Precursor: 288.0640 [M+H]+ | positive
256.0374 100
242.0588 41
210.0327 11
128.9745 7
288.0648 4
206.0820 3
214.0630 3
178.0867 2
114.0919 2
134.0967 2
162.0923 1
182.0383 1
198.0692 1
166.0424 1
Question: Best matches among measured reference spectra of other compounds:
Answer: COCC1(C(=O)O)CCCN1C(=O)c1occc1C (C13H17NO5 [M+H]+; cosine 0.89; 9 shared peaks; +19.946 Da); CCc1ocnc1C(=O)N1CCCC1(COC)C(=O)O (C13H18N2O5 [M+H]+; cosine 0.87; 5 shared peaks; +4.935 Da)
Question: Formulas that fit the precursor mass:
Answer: C12H14ClNO5 (+2.3 ppm), C8H7F2N7O3 (-3.9 ppm), C13H15ClFNOS (+7.1 ppm), C19H7F2N (+7.2 ppm); 45 CHNOPSFCl formulas within 10 ppm
Question: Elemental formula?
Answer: C12H14ClNO5
Question: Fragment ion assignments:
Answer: 256.0374 C11H11ClNO4+, 242.0588 C11H13ClNO3+, 214.0630 C10H13ClNO2+, 210.0327 C10H9ClNO2+, 206.0820 C11H12NO3+, 128.9745 C5H2ClO2+
Question: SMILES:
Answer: COCC1(C(=O)O)CCCN1C(=O)c1ccc(Cl)o1
Question: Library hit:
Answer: 1-(5-chlorofuran-2-carbonyl)-2-(methoxymethyl)pyrrolidine-2-carboxylic acid
Question: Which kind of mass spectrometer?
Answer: Bruker timsTOF Pro 2
Question: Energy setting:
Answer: 20 eV
